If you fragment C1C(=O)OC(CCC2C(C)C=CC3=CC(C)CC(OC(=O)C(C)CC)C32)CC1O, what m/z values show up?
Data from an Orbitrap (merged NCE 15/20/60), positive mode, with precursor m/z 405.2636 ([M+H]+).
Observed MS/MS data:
105.070	22
131.085	30
143.085	61
145.101	25
157.101	21
159.117	20
169.101	23
173.133	46
199.149	100
201.164	27
225.164	56
243.175	59
249.164	22
267.175	36
285.186	73
303.196	22
